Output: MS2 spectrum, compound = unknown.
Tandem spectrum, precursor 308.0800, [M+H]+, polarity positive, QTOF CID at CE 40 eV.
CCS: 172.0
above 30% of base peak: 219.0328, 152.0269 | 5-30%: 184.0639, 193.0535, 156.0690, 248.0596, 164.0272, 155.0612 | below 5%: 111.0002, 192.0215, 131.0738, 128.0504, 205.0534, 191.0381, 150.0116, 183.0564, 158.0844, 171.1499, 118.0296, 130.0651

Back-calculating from [M+H]+, 308.0800 - 1.0073 yields a neutral mass of 307.0727 Da.
formula_candidates=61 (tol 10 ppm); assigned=C14H14ClN3O3; error=+1.2 ppm; rdbe=9
Explaining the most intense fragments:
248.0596 C12H11ClN3O+, loss of C2H4O2
219.0328 C11H8ClN2O+, loss of C3H7NO2
193.0535 C10H10ClN2+, loss of C4H5NO3
156.0690 C10H8N2+, loss of C4H7ClNO3
155.0612 C10H7N2+, loss of C4H8ClNO3
111.0002 C6H4Cl+, loss of C8H11N3O3
Bond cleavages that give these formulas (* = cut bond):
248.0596 *CNC(=O)c1cnn(-c2ccccc2Cl)c1C
219.0328 *C(=O)c1cnn(-c2ccccc2Cl)c1C
193.0535 *c1cnn(-c2ccccc2Cl)c1C
156.0690 *c1ccccc1-n1ncc(*)c1C
Annotation: COC(=O)CNC(=O)c1cnn(-c2ccccc2Cl)c1C, C14H14ClN3O3
